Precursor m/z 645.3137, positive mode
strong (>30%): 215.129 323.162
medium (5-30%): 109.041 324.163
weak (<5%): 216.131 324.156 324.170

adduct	[2M+H]+
neutral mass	322.1542
formula	C17H18N6O
precursor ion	C34H37N12O2+
smiles	Cc1cc(C(=O)N2CCn3c(Cc4ccccc4)nnc3C2)[nH]n1
instrument	Bruker timsTOF Pro 2
collision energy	20/40/60 eV combined
ccs	257.7
